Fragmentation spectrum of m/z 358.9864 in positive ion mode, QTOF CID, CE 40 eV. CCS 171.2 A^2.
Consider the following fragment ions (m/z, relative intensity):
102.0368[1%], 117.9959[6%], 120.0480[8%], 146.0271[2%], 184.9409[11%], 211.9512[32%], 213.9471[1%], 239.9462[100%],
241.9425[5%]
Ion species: [M+H]+. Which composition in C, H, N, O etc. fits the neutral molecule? C13H12BrFN2O2S. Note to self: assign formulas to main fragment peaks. 239.9462 C9H4BrFNO+; 211.9512 C8H4BrFN+; 120.0480 C4H10NOS+; 117.9959 C3H4NO2S+. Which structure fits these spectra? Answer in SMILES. O=C(c1cc2c(F)cc(Br)cc2[nH]1)N1CCS(=O)CC1.
